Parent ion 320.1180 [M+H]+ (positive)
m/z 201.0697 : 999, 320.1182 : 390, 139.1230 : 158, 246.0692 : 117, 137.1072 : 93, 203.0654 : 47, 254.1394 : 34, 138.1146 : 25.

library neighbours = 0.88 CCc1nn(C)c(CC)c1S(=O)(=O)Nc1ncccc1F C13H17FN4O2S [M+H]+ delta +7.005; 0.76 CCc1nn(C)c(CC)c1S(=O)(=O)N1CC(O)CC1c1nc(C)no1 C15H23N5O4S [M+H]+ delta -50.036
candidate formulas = C14H14F5N3 (-0.2 ppm), C14H17N5O2S (+1.3 ppm), C8H23Cl2N7S (-1.7 ppm), C12H22N3O3PS (-3.8 ppm); 52 CHNOPSFCl formulas within 10 ppm
formula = C14H17N5O2S
fragments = 201.0697 C8H13N2O2S+, 139.1230 C8H15N2+, 137.1072 C8H13N2+
groups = nitrile; sulfonamide; pyridine; pyrazole
smiles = CCc1nn(C)c(CC)c1S(=O)(=O)Nc1cc(C#N)ccn1
instrument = Bruker timsTOF Pro 2
collision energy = 20 eV
ccs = 177.2
